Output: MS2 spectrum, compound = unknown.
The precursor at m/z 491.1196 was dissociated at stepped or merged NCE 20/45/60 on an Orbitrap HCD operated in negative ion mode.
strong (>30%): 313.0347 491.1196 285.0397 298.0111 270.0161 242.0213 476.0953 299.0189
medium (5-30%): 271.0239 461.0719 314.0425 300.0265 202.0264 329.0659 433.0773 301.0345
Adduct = [M-H]-
Fragments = 476.0953 C22H20O12-; 313.0347 C16H9O7-; 285.0397 C15H9O6-
Formula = C23H24O12
Groups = ketone, phenol, alcohol, methoxy, glycoside, benzene ring
Smiles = COc1c(OC2OC(CO)C(O)C(O)C2O)cc2c(c1O)C(=O)c1c(cc(C)c(O)c1OC)C2=O
Name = 3-(beta-D-Glucopyranosyloxy)-1,7-dihydroxy-2,8-dimethoxy-6-methyl-9,10-anthracenedione
